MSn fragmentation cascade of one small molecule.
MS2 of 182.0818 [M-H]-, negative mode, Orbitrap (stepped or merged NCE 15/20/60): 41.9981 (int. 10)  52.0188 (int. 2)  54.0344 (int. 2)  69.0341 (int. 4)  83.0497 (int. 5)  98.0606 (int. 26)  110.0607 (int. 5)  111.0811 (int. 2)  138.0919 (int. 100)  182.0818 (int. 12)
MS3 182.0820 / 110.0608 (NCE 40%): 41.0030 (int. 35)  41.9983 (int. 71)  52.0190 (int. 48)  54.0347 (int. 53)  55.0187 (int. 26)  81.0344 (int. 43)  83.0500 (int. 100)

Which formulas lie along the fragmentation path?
C9H12NO3-, minus C3H4O2 gives C6H8NO-
{"formula": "C9H13NO3", "smiles": "O=C(O)C1(C(=O)NC2CC2)CCC1"}
